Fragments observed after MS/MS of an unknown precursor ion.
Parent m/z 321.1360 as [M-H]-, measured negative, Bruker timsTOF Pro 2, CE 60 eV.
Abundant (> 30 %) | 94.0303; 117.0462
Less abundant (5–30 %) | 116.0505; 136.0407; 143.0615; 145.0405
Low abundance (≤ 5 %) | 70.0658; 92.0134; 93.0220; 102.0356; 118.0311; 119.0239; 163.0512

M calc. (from [M-H]-): 321.1360 + 1.0073 = 322.1433 Da
Within 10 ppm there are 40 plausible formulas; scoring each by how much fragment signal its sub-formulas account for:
C18H18N4O2 +0.9 ppm, 99%
C15H19FN4O3 -2.6 ppm, 99%
C16H23N2O3P -4.2 ppm, 99%
Candidate C18H18N4O2 preferred (+0.9 ppm, RDBE 12); candidates such as C15H19FN4O3 achieve the same coverage only with more heteroatom kinds.
Here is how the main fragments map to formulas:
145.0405 C8H5N2O-, loss of C10H12N2O
143.0615 C9H7N2-, loss of C9H10N2O2
136.0407 C7H6NO2-, loss of C11H11N3
117.0462 C7H5N2-, loss of C11H12N2O2
116.0505 C8H6N-, loss of C10H11N3O2
94.0303 C5H4NO-, loss of C13H13N3O
Substructure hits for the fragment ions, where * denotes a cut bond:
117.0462 *N(*)c1ccccc1C#N
94.0303 *c1cccnc1O
Match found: C18H18N4O2 / N#Cc1ccccc1N1CCCN(C(=O)c2cccnc2O)CC1
